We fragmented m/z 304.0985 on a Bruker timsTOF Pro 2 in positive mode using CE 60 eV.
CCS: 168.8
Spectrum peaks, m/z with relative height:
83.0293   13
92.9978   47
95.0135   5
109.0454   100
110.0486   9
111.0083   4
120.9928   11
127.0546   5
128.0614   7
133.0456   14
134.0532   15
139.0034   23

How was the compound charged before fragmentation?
[M+H]+
Formula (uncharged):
C16H14FNO4
Best-matching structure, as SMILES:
O=C(O)c1coc(C(=O)NCC2(c3ccccc3F)CC2)c1
